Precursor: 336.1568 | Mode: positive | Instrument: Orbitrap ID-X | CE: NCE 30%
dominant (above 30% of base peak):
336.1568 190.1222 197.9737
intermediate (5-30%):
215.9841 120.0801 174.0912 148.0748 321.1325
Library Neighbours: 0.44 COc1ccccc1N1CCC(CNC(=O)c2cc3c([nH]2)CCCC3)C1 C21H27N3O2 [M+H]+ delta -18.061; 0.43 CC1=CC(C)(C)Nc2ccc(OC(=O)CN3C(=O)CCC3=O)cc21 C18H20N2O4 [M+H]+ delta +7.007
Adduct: [M+Na]+
Neutral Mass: 313.1678
Candidate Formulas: C9H21F2N7O3 (+0.6 ppm), C19H23NO3 (-0.7 ppm), C10H25FN5O3P (-1.0 ppm), C13H29Cl2N3O (-3.8 ppm); 15 CHNOPSFCl formulas within 5 ppm
Formula: C19H23NO3
Precursor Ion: C19H23NNaO3+
Neutral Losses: CH3 (a methyl radical) to 321.1325
Smiles: c1c(NC(=O)CCCOc2ccccc2OC)ccc(C)c1C
